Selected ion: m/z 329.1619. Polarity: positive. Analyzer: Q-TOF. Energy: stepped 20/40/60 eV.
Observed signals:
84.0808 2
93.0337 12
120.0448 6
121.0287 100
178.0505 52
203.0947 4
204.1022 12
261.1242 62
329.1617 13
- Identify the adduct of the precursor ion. [M+H]+
- what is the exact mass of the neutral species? 328.1535
- Precursor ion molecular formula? C17H21N4O3+
- Base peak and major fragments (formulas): 261.1242 C14H17N2O3+, 204.1022 C12H14NO2+, 178.0505 C9H8NO3+, 121.0287 C7H5O2+, 93.0337 C6H5O+
- m/z 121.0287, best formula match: C7H5O2+
- Which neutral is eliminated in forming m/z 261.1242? C3H4N2
- Candidate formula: C17H20N4O3
- Unsaturation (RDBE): 10
- Which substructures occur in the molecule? amide, benzene ring, pyrrolidine, pyrazole
- Translate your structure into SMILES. c1(OCC(N)=O)ccc(C(=O)N2CCCC2Cn2cccn2)cc1
